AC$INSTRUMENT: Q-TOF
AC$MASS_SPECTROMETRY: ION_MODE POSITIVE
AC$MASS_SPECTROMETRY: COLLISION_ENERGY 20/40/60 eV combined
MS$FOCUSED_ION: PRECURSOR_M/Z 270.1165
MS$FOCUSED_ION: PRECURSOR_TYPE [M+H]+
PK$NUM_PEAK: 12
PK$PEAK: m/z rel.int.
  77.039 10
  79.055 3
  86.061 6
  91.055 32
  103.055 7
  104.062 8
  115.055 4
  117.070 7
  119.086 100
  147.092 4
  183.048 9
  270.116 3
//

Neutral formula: C13H19NO3S. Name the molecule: 4-(2,4,6-trimethylbenzenesulfonyl)morpholine. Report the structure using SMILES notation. Cc1cc(C)c(S(=O)(=O)N2CCOCC2)c(C)c1.
